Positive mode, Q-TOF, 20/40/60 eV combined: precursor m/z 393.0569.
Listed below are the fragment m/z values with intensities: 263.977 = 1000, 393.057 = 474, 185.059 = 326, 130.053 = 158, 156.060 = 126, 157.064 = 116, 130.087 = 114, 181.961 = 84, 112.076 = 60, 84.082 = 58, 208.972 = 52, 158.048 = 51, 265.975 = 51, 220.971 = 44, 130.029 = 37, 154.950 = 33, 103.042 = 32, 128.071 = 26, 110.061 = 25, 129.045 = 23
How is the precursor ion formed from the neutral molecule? [M+H]+
Calculate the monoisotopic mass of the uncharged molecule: 392.0484
Determine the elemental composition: C16H17BrN4O3
MS2 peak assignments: 263.977 C10H7BrN3O+; 220.971 C9H6BrN2+; 154.950 C6H4Br+; 130.087 C6H12NO2+; 112.076 C6H10NO+; 84.082 C5H10N+
Tentative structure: O=C(O)C1CCN(C(=O)Nc2cnn(-c3ccccc3Br)c2)CC1
Known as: 1-{[1-(2-bromophenyl)-1H-pyrazol-4-yl]carbamoyl}piperidine-4-carboxylic acid
